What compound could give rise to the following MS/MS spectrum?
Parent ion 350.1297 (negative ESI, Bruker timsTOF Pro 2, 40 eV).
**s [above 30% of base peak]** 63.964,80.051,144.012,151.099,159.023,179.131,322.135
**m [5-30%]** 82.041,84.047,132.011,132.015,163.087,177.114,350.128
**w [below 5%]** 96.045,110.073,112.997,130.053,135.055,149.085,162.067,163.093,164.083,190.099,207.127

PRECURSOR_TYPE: [M-H]-
The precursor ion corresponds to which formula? C15H20N5O3S-
Product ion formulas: 179.131 C9H15N4-; 159.023 C5H7N2O2S-; 144.012 C5H6NO2S-; 80.051 C5H6N-; 63.964 O2S-
Molecular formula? C15H21N5O3S
Q: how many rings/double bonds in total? 8
Detected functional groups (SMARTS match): lactam; nitrile; sulfonamide; pyrazole
Structure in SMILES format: CCn1nccc1N1CCCC(NS(=O)(=O)CC2(C#N)CC2)C1=O
